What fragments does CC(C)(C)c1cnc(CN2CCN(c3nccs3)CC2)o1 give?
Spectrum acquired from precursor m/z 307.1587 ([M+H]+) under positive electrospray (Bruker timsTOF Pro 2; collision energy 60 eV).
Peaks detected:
+++ (30-100%) | 80.0499 82.0646 100.0212 127.0328 153.0481
++ (5-30%) | 67.0418 68.0493 81.0452 86.0060 94.0652 96.0802 101.0166 111.0008 113.0178 125.0178 139.0323
